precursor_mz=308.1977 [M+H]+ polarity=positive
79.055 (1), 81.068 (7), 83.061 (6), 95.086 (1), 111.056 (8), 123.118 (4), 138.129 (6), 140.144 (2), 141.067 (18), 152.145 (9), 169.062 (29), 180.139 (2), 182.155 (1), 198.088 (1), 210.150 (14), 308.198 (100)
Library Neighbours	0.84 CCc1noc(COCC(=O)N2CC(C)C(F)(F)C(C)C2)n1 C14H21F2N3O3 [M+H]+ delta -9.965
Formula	C16H25N3O3
Fragments	210.150 C12H20NO2+, 169.062 C7H9N2O3+, 152.145 C10H18N+, 141.067 C6H9N2O2+, 111.056 C5H7N2O+
Groups	amide, pyrrolidine
Smiles	CCc1noc(COCC(=O)N2CC(C)(C)C3CCCC32)n1
Instrument	Bruker timsTOF Pro 2
Collision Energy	20/40/60 eV combined
Ccs	174.2
